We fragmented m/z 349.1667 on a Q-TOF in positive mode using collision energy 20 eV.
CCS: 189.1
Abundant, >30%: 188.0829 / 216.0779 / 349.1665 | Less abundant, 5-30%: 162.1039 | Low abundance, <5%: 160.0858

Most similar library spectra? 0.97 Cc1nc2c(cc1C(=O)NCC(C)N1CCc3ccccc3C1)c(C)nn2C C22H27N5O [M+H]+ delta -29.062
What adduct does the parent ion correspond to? [M+H]+
Candidate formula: C20H20N4O2
Give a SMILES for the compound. N#CCCN(Cc1ccccn1)C(=O)C(=O)Nc1ccc2c(c1)CCC2
Chemical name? N'-(2-cyanoethyl)-N-(2,3-dihydro-1H-inden-5-yl)-N'-[(pyridin-2-yl)methyl]ethanediamide
